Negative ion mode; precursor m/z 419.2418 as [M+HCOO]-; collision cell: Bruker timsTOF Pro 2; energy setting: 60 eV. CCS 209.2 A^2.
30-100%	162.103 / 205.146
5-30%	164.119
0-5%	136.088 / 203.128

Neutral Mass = 374.2430
Formula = C19H30N6O2
Fragments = 205.146 C11H17N4-, 164.119 C9H14N3-, 162.103 C9H12N3-, 136.088 C7H10N3-
Smiles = CC1c2nnc(C3CCCC3)n2CCN1C(=O)NCCCN1CCCC1=O
